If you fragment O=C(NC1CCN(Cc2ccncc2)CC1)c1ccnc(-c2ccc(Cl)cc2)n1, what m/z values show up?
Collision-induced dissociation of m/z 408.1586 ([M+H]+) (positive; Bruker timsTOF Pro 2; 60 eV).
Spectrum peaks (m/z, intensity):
s, >30%: 189.0226; 92.0502; 175.1239. m, 5-30%: 80.0501; 121.0769; 106.0658; 216.0335; 119.0612; 162.0114; 205.0538; 94.0655; 107.0610; 286.0747; 138.0116; 258.0795; 173.1083. w, <5%: 96.0815; 191.0383; 82.0652.
